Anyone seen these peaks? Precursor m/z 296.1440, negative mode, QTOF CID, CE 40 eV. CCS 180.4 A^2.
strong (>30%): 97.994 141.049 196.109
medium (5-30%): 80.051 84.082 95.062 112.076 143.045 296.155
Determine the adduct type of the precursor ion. [M-H]-
Top-ranked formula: C14H23N3O2S
Identify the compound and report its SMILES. CC1CN(C(=O)Nc2ncc(C(C)C)s2)CC(C)(C)O1
